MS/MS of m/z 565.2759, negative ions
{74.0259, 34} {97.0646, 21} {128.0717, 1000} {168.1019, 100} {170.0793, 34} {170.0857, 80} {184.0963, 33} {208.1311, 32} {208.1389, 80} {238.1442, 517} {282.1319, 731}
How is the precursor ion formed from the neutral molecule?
[2M-H]-
Top-ranked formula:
C14H21NO5
Formula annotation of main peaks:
282.1319 C14H20NO5-; 238.1442 C13H20NO3-; 128.0717 C6H10NO2-
What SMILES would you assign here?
N1(C(=O)COCC2CC2)CC2COCCC2(C(=O)O)C1
Which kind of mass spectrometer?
Bruker timsTOF Pro 2
Which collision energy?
60 eV
CCS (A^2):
236.1
